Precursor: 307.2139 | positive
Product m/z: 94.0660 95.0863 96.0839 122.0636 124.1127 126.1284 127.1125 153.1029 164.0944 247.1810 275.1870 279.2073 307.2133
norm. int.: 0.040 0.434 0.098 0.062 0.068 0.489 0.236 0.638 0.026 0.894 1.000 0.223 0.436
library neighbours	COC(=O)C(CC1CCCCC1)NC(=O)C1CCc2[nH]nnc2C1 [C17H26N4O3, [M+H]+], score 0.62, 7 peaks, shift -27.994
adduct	[M+H]+
formula	C16H26N4O2
precursor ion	C16H27N4O2+
fragments	275.1870 C15H23N4O+; 127.1125 C8H15O+; 126.1284 C8H16N+; 124.1127 C8H14N+; 95.0863 C7H11+; 94.0660 C6H8N+
neutral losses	CH4O (methanol) to 275.1870
smiles	COC1(C)CC(N(C)C(=O)C2CCc3[nH]nnc3C2)C1(C)C
instrument	Bruker timsTOF Pro 2
collision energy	20 eV
ccs	179.9
